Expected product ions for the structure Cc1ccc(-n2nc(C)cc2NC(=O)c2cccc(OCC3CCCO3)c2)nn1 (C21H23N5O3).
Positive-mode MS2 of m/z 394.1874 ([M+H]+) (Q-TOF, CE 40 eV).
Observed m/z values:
85.0651 (4), 93.0338 (12), 121.0288 (100), 133.0652 (4), 161.0598 (2), 200.0820 (4), 205.0865 (86), 284.1393 (6)
CCS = 192.8
